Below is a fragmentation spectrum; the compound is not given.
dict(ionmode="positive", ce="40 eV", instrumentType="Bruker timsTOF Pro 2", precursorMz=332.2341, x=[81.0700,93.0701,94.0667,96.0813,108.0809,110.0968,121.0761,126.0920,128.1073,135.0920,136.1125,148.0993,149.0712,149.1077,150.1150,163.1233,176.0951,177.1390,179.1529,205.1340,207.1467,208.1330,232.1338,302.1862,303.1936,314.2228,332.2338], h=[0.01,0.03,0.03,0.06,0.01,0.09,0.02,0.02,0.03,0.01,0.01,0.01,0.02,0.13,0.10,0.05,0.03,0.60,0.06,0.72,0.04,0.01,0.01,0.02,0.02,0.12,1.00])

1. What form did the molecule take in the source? [M+H]+
2. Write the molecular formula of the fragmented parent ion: C19H30N3O2+
3. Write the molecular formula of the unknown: C19H29N3O2
4. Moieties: amide; alcohol; pyrrolidine; pyrimidine
5. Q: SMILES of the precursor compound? CCC(C)c1nc(C)c(CC(=O)N2CCC3CCC(O)C32)c(C)n1
